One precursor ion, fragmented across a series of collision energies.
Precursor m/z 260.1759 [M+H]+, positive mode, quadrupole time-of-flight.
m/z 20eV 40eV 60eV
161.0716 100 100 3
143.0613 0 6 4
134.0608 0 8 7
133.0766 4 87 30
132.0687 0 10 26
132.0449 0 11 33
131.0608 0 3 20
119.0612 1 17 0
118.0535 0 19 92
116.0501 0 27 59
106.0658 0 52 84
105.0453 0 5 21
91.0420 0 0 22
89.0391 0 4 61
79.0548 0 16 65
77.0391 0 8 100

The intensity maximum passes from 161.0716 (C9H9N2O+) at low energy to 77.0391 (C6H5+) at high energy.
1. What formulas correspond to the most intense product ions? 161.0716 C9H9N2O+, 133.0766 C8H9N2+, 132.0687 C8H8N2+, 132.0449 C8H6NO+, 131.0608 C8H7N2+, 119.0612 C7H7N2+, 118.0535 C7H6N2+, 105.0453 C6H5N2+
2. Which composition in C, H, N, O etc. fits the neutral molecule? C15H21N3O
3. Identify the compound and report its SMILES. Cc1ccc(-c2n[nH]cc2CNCC2(C)CCC2)o1
